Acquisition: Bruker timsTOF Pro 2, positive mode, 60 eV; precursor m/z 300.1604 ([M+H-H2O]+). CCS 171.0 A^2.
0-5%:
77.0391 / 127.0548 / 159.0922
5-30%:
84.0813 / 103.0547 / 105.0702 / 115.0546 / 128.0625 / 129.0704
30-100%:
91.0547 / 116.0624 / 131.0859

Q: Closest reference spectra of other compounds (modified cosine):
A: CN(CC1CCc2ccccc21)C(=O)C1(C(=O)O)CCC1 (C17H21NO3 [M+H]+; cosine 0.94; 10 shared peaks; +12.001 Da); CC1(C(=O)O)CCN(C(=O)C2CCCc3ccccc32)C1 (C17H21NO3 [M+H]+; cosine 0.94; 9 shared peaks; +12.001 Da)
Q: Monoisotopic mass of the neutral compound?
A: 317.1627
Q: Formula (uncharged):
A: C18H23NO4
Q: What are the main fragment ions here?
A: 131.0859 C10H11+, 129.0704 C10H9+, 128.0625 C10H8+, 116.0624 C9H8+, 115.0546 C9H7+, 105.0702 C8H9+, 91.0547 C7H7+, 84.0813 C5H10N+
Q: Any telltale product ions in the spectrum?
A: 91.0547 = benzyl/tropylium, 77.0391 = phenyl
Q: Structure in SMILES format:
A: O=C(O)CC1CN(C(=O)C2(Cc3ccccc3)CCC2)CCO1
